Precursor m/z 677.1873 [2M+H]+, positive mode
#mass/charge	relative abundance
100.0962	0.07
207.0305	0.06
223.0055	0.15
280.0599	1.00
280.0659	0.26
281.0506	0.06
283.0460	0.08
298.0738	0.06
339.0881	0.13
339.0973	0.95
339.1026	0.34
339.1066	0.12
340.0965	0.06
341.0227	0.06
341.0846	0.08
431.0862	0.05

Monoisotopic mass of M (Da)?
338.0912
Composition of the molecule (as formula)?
C13H17F3N2O3S
Which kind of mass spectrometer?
Bruker timsTOF Pro 2
CE:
40 eV
CCS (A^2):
241.6
